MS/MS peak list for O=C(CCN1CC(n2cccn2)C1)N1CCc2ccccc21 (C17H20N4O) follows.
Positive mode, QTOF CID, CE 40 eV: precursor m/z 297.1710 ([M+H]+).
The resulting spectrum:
174.092:64[C11H12NO+] 158.096:3[C11H12N+] 150.067:7 146.097:10[C10H12N+] 146.061:91[C9H8NO+] 136.087:34[C7H10N3+] 132.081:36[C9H10N+] 128.050:52[C9H6N+] 125.072:4[C6H9N2O+] 124.087:2[C6H10N3+] 120.080:10[C8H10N+] 118.065:22[C8H8N+] 117.058:3[C8H7N+] 110.059:5[C6H8NO+] 107.060:18[C6H7N2+] 81.045:3[C4H5N2+] 70.065:10[C4H8N+] 68.050:100[C4H6N+]
